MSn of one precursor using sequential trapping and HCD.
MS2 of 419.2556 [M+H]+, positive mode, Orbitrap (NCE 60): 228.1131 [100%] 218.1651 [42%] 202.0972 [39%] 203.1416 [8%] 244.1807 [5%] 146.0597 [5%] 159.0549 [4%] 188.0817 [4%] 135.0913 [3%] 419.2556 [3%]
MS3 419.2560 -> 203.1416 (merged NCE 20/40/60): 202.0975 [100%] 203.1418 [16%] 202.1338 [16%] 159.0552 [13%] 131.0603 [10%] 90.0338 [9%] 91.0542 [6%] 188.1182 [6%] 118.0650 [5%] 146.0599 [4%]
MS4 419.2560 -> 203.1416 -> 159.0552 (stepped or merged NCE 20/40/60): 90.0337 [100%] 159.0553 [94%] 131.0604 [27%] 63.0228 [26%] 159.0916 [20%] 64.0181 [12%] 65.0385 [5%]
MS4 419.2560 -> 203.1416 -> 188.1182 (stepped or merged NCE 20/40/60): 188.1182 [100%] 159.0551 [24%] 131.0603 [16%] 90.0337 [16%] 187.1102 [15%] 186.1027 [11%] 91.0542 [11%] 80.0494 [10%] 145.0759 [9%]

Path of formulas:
C24H31N6O+ -(C12H14N3O)-> C12H17N3+ -(CH3)-> C11H14N3+
Q: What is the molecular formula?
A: C24H30N6O
Q: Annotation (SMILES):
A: Cn1c(N2CCN(c3nc(C(C)(C)C)nc4c3CCC4)CC2)nc2ccccc2c1=O
Q: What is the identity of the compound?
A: 2-(4-{2-tert-butyl-5H,6H,7H-cyclopenta[d]pyrimidin-4-yl}piperazin-1-yl)-3-methyl-3,4-dihydroquinazolin-4-one
